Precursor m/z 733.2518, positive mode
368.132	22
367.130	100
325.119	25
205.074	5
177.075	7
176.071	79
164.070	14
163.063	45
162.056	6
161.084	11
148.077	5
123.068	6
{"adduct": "[2M+H]+", "neutral_mass": "366.1216", "formula": "C20H18N2O5", "rdbe": "13", "groups": "ester, lactam, benzene ring", "smiles": "O=C1CCc2cc(OCC(=O)Oc3ccc4c(c3)CCC(=O)N4)ccc2N1", "instrument": "Bruker timsTOF Pro 2", "collision_energy": "60 eV", "ccs": "252.8"}
